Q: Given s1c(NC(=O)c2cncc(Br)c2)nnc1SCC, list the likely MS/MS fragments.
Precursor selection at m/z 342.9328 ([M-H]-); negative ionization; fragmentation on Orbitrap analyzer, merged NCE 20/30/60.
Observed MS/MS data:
# over 30%
223.946, 342.932 [C10H8BrN4OS2-]
# 5 to 30%
41.998 [CNO-], 78.918 [Br-], 180.940 [C6H2BrN2-]
# up to 5%
57.975, 313.894 [C8H3BrN4OS2-]
